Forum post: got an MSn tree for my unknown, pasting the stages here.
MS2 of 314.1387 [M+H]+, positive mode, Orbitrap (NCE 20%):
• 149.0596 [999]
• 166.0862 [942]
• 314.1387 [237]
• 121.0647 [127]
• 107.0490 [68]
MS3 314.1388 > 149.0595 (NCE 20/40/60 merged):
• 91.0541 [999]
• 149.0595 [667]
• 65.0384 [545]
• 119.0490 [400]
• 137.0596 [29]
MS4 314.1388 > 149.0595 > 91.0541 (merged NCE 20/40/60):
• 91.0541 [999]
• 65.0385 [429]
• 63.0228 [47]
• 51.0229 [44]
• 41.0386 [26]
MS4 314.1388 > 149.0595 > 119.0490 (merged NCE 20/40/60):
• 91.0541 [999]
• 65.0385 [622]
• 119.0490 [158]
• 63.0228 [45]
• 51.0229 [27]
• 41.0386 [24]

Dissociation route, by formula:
C18H20NO4+ -(C9H11NO2)-> C9H9O2+ -(C2H2O2)-> C7H7+
C18H20NO4+ -(C9H11NO2)-> C9H9O2+ -(CH2O)-> C8H7O+
{"formula": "C18H19NO4", "name": "N-[2-(1,3-benzodioxol-5-yl)ethyl]-2-(2-hydroxyethyl)benzamide", "smiles": "O=C(NCCc1ccc2c(c1)OCO2)c1ccccc1CCO"}
